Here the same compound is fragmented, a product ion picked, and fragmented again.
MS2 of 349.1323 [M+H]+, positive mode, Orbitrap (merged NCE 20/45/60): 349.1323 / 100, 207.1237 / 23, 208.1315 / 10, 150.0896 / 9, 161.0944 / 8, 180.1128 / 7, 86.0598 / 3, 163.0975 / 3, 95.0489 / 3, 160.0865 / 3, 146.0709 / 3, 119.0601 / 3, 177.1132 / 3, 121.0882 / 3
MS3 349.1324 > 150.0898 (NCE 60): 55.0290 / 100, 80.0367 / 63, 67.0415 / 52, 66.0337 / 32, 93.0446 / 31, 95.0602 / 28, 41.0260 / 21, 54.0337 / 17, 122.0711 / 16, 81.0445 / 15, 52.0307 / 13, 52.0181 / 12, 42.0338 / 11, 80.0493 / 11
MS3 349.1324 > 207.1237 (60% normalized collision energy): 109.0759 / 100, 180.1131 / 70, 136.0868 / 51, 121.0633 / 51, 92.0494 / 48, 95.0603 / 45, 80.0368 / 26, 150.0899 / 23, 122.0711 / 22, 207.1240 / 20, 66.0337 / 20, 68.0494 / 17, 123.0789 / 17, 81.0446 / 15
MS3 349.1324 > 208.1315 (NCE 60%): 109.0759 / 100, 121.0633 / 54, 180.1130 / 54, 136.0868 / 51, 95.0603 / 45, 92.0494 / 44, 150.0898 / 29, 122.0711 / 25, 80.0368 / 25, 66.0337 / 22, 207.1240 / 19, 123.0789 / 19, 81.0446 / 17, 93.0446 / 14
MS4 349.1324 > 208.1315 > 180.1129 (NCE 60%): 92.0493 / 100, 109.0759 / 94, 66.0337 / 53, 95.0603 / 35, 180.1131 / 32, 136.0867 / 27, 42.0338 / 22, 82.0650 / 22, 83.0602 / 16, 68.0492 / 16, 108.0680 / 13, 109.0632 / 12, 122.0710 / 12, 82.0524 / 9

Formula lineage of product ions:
C16H21N4O3S+ -(C9H11O3S)-> C7H10N4+
C16H21N4O3S+ -(C6H6O2S)-> C10H15N4O+
C16H21N4O3S+ -(C6H5O2S)-> C10H16N4O+ -(CH2N)-> C9H14N3O+
{"formula": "C16H20N4O3S", "smiles": "Cc1cc(N2CCOCC2)nc(CNS(=O)(=O)c2ccccc2)n1"}
